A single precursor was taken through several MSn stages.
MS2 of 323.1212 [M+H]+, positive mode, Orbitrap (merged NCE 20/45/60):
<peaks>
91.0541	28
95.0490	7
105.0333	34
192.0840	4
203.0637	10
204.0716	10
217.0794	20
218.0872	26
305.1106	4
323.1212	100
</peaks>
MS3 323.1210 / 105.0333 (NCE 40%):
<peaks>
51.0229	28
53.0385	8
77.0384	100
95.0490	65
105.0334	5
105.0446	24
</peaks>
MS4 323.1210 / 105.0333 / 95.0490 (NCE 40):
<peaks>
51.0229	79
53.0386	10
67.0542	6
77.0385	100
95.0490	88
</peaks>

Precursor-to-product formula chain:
C19H19N2OS+, minus C12H14N2S gives C7H5O+
Formula	C19H18N2OS
Smiles	Cc1nc(SCC(=O)c2ccccc2)c(C#N)c2c1CCCC2
